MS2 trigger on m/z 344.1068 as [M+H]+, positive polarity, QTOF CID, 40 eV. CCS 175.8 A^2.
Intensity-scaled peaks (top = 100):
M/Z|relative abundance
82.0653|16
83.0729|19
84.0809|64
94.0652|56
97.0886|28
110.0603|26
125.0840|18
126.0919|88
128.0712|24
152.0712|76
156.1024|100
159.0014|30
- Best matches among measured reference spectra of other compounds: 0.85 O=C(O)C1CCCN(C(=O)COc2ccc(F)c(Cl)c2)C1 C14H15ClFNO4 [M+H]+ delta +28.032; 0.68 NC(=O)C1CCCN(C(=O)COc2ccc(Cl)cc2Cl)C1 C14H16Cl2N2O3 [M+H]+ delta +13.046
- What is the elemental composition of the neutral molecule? C16H19ClFNO4
- Structure, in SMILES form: CCOC(=O)C1CCCN(C(=O)COc2ccc(F)cc2Cl)C1
- Give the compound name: ethyl 1-[2-(2-chloro-4-fluorophenoxy)acetyl]piperidine-3-carboxylate
